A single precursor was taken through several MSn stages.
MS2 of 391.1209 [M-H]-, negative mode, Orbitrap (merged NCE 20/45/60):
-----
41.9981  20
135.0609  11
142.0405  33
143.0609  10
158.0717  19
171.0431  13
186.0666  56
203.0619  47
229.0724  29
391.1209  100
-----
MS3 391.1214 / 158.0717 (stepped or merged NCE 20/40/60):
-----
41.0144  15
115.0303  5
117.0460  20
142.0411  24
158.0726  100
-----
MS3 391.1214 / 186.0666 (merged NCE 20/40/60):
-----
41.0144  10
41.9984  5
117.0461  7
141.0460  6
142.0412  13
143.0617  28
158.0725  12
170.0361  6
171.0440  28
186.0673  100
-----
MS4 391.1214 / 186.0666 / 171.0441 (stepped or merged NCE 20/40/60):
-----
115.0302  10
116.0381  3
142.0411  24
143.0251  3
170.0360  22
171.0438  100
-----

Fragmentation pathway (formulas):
C21H16FN4O3-, minus C12H8FNO3 gives C9H8N3-
C21H16FN4O3-, minus C11H8FNO2 gives C10H8N3O-, minus CH3 gives C9H5N3O-
Formula: C21H17FN4O3
Smiles: CC1(c2cccc(-c3noc(C4CC4c4ccc(F)cc4)n3)c2)NC(=O)NC1=O
